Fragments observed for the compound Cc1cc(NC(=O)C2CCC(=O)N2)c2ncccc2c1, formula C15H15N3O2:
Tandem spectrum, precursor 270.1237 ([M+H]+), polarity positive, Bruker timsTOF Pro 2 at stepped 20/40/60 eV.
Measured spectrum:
84.045 35
115.055 3
117.058 4
141.057 3
142.065 5
144.068 25
159.092 100
169.076 38
252.113 4
270.124 40
Collision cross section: 163.0
